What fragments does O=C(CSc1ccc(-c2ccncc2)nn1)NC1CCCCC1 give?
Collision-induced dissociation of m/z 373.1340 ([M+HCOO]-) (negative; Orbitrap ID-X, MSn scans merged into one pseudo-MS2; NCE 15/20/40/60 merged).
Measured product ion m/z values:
44.998: 100 | 174.038: 15 |
327.128: 15 | 202.044: 13 |
184.044: 13 | 168.057: 11 |
173.030: 9 | 110.007: 8
